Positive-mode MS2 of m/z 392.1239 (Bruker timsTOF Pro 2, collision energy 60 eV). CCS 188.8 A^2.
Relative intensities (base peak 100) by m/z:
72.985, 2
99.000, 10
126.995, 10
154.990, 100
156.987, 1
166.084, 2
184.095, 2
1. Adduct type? [M+H]+
2. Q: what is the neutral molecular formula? C18H21ClF3NO3
3. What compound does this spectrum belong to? 1-(2-chloro-4-cyclobutoxybenzoyl)-4-(trifluoromethyl)azepan-4-ol
4. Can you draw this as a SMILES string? O=C(c1ccc(OC2CCC2)cc1Cl)N1CCCC(O)(C(F)(F)F)CC1
